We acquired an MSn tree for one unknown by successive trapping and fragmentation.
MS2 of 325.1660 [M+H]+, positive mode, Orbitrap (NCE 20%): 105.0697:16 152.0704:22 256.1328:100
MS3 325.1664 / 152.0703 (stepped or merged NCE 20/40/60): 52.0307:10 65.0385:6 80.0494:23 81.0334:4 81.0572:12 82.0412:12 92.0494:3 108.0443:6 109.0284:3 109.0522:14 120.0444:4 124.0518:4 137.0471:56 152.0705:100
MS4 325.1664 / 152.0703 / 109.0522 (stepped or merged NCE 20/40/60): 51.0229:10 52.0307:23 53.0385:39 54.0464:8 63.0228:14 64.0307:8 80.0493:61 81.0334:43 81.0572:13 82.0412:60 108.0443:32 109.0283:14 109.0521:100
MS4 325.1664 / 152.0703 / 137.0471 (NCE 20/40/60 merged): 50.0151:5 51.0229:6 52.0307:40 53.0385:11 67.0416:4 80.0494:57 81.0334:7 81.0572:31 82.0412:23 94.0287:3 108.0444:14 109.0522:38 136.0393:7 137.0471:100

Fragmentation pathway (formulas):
C18H21N4O2+, minus C10H11N3 gives C8H10NO2+, minus C2H3O gives C6H7NO+
C18H21N4O2+, minus C10H11N3 gives C8H10NO2+, minus CH3 gives C7H7NO2+
formula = C18H20N4O2
smiles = c1cccc(CCOc2ccc(CNn3cnnc3)cc2OC)c1
name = N-[3-methoxy-4-(2-phenylethoxy)benzyl]-4H-1,2,4-triazol-4-amine
